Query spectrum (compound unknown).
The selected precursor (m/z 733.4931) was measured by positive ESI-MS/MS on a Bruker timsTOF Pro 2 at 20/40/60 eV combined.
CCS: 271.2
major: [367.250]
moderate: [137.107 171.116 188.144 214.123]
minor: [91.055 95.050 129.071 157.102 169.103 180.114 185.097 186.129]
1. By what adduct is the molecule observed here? [2M+H]+
2. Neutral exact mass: 366.2420
3. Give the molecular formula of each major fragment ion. 367.250 C22H31N4O+, 214.123 C14H16NO+, 188.144 C13H18N+, 180.114 C9H14N3O+, 171.116 C13H15+, 157.102 C12H13+, 137.107 C8H13N2+, 91.055 C7H7+
4. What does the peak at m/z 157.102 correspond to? C12H13+
5. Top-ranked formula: C22H30N4O
6. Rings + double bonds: 10
7. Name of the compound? 3-phenyl-N-[2-(1,3,5-trimethyl-1H-pyrazol-4-yl)ethyl]-octahydrocyclopenta[b]pyrrole-1-carboxamide
8. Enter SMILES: Cc1nn(C)c(C)c1CCNC(=O)N1CC(c2ccccc2)C2CCCC21
